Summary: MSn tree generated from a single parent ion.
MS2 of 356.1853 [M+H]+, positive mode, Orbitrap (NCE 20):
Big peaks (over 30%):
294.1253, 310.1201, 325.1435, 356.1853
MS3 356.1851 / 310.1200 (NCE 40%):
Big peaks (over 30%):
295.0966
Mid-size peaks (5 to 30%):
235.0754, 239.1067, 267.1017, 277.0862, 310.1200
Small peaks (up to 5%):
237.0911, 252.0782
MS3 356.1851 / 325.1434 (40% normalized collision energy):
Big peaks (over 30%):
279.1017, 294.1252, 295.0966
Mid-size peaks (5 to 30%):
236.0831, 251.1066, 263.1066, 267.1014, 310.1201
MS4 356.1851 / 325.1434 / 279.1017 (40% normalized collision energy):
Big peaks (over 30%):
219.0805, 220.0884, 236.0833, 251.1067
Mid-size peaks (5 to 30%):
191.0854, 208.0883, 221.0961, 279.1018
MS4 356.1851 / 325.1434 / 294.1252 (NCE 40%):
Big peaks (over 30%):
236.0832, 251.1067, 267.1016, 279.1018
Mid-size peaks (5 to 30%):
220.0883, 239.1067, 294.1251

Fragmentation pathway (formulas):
C21H26NO4+, minus C2H8N gives C19H18O4+
C21H26NO4+, minus CH5N gives C20H21O4+, minus C2H6O gives C18H15O3+
C21H26NO4+, minus CH5N gives C20H21O4+, minus CH3O gives C19H18O3+
Elemental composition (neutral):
C21H25NO4
Identify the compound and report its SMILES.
COc1cc2c(cc1OC)-c1c(OC)c(OC)cc3c1C(C2)N(C)CC3
Compound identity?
Glaucine
Known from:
Glaucium flavum, Berberis integerrima, among others
